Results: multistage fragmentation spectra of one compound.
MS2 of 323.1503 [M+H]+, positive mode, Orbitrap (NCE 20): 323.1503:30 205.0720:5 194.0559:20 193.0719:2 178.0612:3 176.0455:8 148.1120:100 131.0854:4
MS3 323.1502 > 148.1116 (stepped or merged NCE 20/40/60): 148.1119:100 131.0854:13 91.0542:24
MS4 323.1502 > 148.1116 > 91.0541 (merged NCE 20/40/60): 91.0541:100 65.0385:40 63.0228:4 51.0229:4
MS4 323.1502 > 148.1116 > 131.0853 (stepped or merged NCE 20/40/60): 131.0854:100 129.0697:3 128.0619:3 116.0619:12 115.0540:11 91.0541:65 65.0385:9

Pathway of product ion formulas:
C18H19N4O2+ -(C8H5N3O2)-> C10H14N+ -(C3H7N)-> C7H7+
C18H19N4O2+ -(C8H5N3O2)-> C10H14N+ -(H3N)-> C10H11+
Formula: C18H18N4O2
Smiles: Cc1cc2[nH]c(=O)c(C(=O)N3CCC(c4ccccc4)C3)cn2n1
